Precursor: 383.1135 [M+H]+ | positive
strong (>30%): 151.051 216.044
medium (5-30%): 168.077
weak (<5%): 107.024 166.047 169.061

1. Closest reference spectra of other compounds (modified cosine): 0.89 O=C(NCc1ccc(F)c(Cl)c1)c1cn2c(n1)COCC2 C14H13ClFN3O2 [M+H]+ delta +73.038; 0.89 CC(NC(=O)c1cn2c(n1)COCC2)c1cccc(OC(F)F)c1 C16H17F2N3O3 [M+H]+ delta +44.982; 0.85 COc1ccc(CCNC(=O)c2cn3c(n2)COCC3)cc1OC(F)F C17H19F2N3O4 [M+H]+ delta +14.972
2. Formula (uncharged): C17H14F4N4O2
3. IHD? 11
4. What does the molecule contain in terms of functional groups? amide, benzene ring, indole, imidazole, trifluoromethyl, aryl fluoride
5. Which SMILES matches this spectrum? c1[nH]c2cccc(F)c2c1C(NC(=O)c1cn2c(n1)COCC2)C(F)(F)F
6. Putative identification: N-[2,2,2-trifluoro-1-(4-fluoro-1H-indol-3-yl)ethyl]-5H,6H,8H-imidazo[2,1-c][1,4]oxazine-2-carboxamide
7. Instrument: Bruker timsTOF Pro 2
8. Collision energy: 40 eV
9. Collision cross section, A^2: 188.8
